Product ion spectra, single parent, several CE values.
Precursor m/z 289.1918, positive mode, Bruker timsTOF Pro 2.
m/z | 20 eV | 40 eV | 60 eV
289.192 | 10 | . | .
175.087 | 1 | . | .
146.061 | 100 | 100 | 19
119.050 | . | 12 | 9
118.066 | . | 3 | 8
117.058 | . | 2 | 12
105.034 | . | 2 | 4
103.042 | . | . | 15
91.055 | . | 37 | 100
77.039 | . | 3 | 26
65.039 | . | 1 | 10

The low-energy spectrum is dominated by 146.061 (C9H8NO+), the high-energy spectrum by 91.055 (C7H7+).
adduct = [M+H]+
fragments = 146.061 C9H8NO+, 119.050 C8H7O+, 117.058 C8H7N+, 103.042 C7H5N+, 91.055 C7H7+, 77.039 C6H5+
formula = C17H24N2O2
smiles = COc1ccc(CNCC2CCOC2C(C)C)cc1C#N
